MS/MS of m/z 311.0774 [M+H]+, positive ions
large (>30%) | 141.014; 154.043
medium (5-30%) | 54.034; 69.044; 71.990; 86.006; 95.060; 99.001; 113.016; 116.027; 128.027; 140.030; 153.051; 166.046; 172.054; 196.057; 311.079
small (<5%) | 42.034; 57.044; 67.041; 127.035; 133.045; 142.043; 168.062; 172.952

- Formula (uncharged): C13H12F2N4OS
- Best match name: 2,6-Difluoro-N-[1-(5-methyl-1,3,4-thiadiazol-2-yl)azetidin-3-yl]benzamide
- Enter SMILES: s1c(C)nnc1N1CC(NC(=O)c2c(F)cccc2F)C1
- Instrument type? Orbitrap ID-X
- Collision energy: 45% (normalized)
